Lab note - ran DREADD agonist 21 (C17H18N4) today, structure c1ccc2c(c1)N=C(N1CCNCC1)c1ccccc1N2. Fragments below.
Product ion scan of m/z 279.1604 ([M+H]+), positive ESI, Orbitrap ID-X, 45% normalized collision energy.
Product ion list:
mz=279.161 int=11 | mz=262.134 int=7 | mz=236.119 int=53 | mz=219.092 int=13 | mz=210.103 int=11 | mz=193.076 int=100 | mz=192.068 int=4 | mz=166.065 int=2 | mz=70.065 int=23
